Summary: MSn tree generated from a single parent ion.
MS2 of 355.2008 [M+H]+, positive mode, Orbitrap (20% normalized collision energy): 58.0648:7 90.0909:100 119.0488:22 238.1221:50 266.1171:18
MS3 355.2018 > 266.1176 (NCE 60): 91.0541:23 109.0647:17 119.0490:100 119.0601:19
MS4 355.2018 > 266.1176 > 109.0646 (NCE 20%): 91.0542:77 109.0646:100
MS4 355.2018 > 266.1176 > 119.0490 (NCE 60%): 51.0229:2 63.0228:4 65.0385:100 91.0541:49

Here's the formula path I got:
C21H27N2O3+ -(C4H11NO)-> C17H16NO2+ -(C9H9NO)-> C8H7O+
1. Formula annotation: C21H26N2O3
2. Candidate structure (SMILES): C(CNC(=O)C(Cc1ccccc1)NC(=O)c1ccc(C)cc1)COC
